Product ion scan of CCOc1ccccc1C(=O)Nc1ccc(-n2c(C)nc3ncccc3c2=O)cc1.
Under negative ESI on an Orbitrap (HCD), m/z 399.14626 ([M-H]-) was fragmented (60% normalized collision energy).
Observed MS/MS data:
>30%: [159.04286 251.09265]
5-30%: [93.03396 131.06111 157.04009]
